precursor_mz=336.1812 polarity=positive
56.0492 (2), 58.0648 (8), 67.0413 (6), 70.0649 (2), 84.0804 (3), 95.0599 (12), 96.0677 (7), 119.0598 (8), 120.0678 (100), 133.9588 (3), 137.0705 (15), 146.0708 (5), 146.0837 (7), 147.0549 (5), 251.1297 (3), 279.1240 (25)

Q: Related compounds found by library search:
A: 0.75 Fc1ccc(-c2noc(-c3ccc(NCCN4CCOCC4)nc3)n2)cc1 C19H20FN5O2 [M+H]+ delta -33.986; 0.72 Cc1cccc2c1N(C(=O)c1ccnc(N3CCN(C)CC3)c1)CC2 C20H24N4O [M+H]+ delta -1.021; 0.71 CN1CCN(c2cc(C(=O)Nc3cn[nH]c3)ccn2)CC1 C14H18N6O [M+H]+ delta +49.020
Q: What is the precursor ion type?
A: [M+H]+
Q: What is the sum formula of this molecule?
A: C19H21N5O
Q: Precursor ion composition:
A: C19H22N5O+
Q: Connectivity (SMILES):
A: Cc1cccc(-c2noc(-c3ccc(N4CCN(C)CC4)nc3)n2)c1
Q: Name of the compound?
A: 1-METHYL-4-{5-[3-(3-METHYLPHENYL)-1,2,4-OXADIAZOL-5-YL]PYRIDIN-2-YL}PIPERAZINE
Q: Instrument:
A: Orbitrap ID-X
Q: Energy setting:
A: NCE 60
